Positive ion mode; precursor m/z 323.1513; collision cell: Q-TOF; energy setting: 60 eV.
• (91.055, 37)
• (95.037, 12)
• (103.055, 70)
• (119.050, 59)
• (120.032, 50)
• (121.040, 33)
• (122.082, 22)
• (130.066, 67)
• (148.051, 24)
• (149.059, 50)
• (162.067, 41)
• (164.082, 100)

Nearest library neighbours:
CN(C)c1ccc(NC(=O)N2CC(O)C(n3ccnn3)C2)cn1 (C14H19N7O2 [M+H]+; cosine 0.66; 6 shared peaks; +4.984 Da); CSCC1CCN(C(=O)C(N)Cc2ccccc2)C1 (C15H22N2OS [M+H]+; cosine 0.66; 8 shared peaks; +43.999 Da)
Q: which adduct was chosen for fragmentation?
[M+H]+
Formulas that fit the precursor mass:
C14H26O6S (-3.1 ppm), C18H18N4O2 (+3.3 ppm), C13H18F4N4O (+7.3 ppm), C13H16F2N8 (-8.0 ppm); 37 CHNOPSFCl formulas within 10 ppm
Which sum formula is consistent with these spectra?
C18H18N4O2
For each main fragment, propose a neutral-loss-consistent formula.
164.082 C8H10N3O+; 162.067 C8H8N3O+; 148.051 C7H6N3O+; 130.066 C9H8N+; 121.040 C6H5N2O+; 120.032 C6H4N2O+; 91.055 C7H7+
What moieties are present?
amide; benzene ring; pyridine
Canonical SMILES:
Cc1ccc(-c2ocnc2C(=O)Nc2ccnc(N(C)C)c2)cc1
Name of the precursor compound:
N-[2-(dimethylamino)pyridin-4-yl]-5-(4-methylphenyl)-1,3-oxazole-4-carboxamide
